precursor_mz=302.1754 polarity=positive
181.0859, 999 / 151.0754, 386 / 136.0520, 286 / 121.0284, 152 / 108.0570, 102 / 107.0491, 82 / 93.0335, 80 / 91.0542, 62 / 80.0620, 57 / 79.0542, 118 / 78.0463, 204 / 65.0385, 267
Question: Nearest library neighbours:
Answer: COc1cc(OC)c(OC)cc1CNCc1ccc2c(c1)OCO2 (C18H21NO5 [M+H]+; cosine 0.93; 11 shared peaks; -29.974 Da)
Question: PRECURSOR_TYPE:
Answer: [M+H]+
Question: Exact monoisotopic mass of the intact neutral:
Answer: 301.1678
Question: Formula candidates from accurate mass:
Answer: C18H23NO3 (+1.1 ppm), C16H25F2NS (+1.8 ppm), C12H24N5O2P (+4.5 ppm); 11 CHNOPSFCl formulas within 5 ppm
Question: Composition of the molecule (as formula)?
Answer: C18H23NO3
Question: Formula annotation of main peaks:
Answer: 181.0859 C10H13O3+; 151.0754 C9H11O2+; 136.0520 C8H8O2+; 121.0284 C7H5O2+; 108.0570 C7H8O+; 107.0491 C7H7O+; 79.0542 C6H7+; 78.0463 C6H6+
Question: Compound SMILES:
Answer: COc1cc(OC)c(OC)cc1CNC(C)c1ccccc1
Question: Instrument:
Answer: Orbitrap ID-X, MSn scans merged into one pseudo-MS2
Question: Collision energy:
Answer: NCE 15/20/40/60 merged
